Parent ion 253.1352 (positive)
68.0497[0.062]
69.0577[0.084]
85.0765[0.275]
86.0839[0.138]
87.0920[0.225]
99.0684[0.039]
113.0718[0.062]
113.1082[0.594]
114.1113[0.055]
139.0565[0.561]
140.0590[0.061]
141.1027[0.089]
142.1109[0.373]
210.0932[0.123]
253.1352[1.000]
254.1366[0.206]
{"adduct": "[M+H]+", "neutral_mass": "252.1274", "formula": "C13H17FN2O2", "name": "2-(2-fluorophenoxy)-1-(piperazin-1-yl)propan-1-one", "smiles": "CC(Oc1ccccc1F)C(=O)N1CCNCC1", "instrument": "Bruker timsTOF Pro 2", "collision_energy": "20 eV", "ccs": "153.0"}
